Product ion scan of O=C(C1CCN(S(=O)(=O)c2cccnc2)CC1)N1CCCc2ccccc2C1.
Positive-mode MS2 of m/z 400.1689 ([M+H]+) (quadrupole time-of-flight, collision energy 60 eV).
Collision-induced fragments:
{"mzs": [77.038, 78.034, 79.054, 80.049, 82.065, 91.054, 98.060, 103.054, 105.070, 116.061, 117.069, 129.070, 130.077, 131.086, 141.996, 146.097, 148.112, 171.023, 202.123, 225.070], "intensities": [3.7, 100.0, 3.5, 6.4, 39.5, 5.9, 7.2, 3.2, 97.4, 3.4, 3.0, 4.8, 3.4, 24.5, 21.3, 26.8, 18.5, 10.1, 10.8, 6.4]}
